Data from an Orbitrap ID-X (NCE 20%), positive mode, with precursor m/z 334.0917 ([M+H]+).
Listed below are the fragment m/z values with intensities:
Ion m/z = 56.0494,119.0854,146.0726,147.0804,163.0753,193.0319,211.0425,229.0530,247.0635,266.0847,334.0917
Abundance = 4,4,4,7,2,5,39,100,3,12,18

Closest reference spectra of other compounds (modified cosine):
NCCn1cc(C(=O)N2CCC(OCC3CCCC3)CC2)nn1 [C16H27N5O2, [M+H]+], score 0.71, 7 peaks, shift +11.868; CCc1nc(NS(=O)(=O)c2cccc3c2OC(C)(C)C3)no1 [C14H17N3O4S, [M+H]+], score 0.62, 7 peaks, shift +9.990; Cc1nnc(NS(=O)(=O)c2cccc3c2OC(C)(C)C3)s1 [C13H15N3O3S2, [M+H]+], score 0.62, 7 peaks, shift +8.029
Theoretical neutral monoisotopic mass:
333.0846
What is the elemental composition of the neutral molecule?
C14H17F2NO4S
Resolved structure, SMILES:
CC1(C)Cc2cccc(S(=O)(=O)N3CC(OC(F)F)C3)c2O1
